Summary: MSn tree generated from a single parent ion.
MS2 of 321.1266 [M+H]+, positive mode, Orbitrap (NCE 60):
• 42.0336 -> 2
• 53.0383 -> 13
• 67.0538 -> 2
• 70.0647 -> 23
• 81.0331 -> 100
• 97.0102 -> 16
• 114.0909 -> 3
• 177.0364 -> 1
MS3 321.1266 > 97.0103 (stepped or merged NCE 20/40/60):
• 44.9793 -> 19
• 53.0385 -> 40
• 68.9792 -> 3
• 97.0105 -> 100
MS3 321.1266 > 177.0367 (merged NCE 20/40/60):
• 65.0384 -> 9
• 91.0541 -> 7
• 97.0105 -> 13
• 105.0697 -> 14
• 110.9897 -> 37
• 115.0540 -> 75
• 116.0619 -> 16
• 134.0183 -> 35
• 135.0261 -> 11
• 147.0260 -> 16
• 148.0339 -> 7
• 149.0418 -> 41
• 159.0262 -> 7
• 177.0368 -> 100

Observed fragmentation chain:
C16H21N2O3S+ -(C11H16N2O3)-> C5H5S+
Empirical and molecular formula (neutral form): C16H20N2O3S
SMILES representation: O=C(NCc1cccs1)N(Cc1ccco1)C1CCOCC1
